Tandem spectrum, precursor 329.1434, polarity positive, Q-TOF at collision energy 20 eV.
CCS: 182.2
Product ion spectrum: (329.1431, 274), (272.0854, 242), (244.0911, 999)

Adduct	[M+H]+
Neutral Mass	328.1358
Precursor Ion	C17H21N4OS+
Fragments	272.0854 C14H14N3OS+; 244.0911 C13H14N3S+
Formula	C17H20N4OS
Rdbe	10
Groups	amide; benzene ring; pyrrolidine
Smiles	O=C(NC1CC1)C1CCCN1c1nnc(Cc2ccccc2)s1
Name	1-(5-benzyl-1,3,4-thiadiazol-2-yl)-N-cyclopropylpyrrolidine-2-carboxamide
